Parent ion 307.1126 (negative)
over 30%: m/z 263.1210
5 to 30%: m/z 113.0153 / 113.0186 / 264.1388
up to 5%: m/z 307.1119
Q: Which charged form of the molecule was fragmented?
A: [M-H]-
Q: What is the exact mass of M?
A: 308.1195
Q: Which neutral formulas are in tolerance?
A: C15H17F5O (-0.3 ppm), C15H20N2O3S (+1.3 ppm), C13H22F2N2S2 (+2.0 ppm); 42 CHNOPSFCl formulas within 10 ppm
Q: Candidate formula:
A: C15H20N2O3S
Q: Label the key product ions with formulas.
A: 263.1210 C14H19N2OS-; 113.0186 C4H5N2S-
Q: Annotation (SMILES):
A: C(NC(=O)C1CC1C1CCCCC1)c1nc(C(=O)O)cs1
Q: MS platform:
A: Bruker timsTOF Pro 2
Q: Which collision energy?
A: 20 eV
Q: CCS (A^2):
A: 186.3
